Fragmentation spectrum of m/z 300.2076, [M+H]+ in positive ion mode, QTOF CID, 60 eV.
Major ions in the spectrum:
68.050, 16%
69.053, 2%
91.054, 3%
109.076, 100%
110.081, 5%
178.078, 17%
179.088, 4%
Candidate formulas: C10H27ClFN7 (+0.9 ppm), C18H25N3O (+1.9 ppm), C8H23F2N9O (+3.2 ppm), C16H30NO2P (-3.7 ppm), C8H26FN9S (-4.2 ppm); 11 CHNOPSFCl formulas within 10 ppm. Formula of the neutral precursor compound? C18H25N3O. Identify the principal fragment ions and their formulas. 109.076 C6H9N2+; 68.050 C4H6N+. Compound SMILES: Cc1n[nH]c(C)c1CNCC1CCCOC1c1ccccc1.
